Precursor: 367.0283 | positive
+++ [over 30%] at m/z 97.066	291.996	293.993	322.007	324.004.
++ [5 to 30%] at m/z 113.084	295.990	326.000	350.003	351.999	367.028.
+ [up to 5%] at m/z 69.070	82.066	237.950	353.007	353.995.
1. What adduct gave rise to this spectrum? [M+H]+
2. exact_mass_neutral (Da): 366.0208
3. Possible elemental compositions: C12H13ClF5O3P (-0.2 ppm), C13H16Cl2N2O4S (+0.7 ppm), C11H15ClN4O4S2 (-3.6 ppm); 174 CHNOPSFCl formulas within 10 ppm
4. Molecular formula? C13H16Cl2N2O4S
5. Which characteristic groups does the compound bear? amide; sulfonamide; benzene ring; aryl chloride
6. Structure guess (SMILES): NC(=O)C1(CNS(=O)(=O)c2cc(Cl)ccc2Cl)CCOCC1
7. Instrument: Bruker timsTOF Pro 2
8. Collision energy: 20 eV
9. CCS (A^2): 178.8
